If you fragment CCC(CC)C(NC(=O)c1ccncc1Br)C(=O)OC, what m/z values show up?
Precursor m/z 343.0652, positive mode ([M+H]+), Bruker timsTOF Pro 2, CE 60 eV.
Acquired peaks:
156.952 [100.0], 157.960 [66.4]
79.042 [43.5], 78.035 [37.3]
173.955 [12.6], 200.966 [8.2]
155.945 [7.4]
CCS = 177.8
